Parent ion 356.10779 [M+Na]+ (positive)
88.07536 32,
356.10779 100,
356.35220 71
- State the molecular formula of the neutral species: C15H18F3NO4
- Peak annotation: 88.07536 C4H10NO+
- To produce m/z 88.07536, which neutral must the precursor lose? C11H8F3NaO3
- Enter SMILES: COCC(NC(=O)c1ccc(OC(F)(F)F)cc1)C1CCCO1
- MS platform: Orbitrap ID-X
- Collision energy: merged NCE 20/45/60
